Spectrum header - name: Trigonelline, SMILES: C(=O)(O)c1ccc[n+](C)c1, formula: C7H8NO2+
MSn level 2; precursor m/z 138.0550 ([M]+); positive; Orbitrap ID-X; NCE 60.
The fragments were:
{"mz_array": [41.0386,42.0338,51.0228,53.0385,65.0384,67.0541,78.0337,79.0415,86.0035,92.0494,93.0572,94.0650,96.0443,110.0599,138.0551], "intensity_array": [47,99,67,302,477,157,192,192,50,427,249,1000,414,859,239]}
